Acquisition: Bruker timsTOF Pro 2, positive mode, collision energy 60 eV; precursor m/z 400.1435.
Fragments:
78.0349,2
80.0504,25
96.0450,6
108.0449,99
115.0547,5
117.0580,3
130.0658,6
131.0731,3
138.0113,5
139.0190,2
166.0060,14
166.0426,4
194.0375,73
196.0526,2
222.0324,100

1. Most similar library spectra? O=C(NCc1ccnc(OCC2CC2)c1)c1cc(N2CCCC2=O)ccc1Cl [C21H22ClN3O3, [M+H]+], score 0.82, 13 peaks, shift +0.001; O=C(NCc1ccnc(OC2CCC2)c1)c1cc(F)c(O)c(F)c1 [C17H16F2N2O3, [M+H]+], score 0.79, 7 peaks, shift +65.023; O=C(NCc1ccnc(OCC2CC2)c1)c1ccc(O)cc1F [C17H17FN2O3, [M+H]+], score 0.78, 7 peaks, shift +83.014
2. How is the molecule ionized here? [M+H]+
3. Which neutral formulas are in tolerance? C21H22ClN3O3 (+3.1 ppm), C26H22ClNO (-6.9 ppm), C14H24F6NO3P (-9.0 ppm); 136 CHNOPSFCl formulas within 10 ppm
4. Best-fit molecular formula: C21H22ClN3O3
5. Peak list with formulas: 222.0324 C11H9ClNO2+, 194.0375 C10H9ClNO+, 166.0060 C8H5ClNO+, 138.0113 C7H5ClN+, 130.0658 C9H8N+, 108.0449 C6H6NO+, 96.0450 C5H6NO+, 80.0504 C5H6N+
6. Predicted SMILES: O=C(NCc1ccc(OCC2CC2)nc1)c1cc(N2CCCC2=O)ccc1Cl
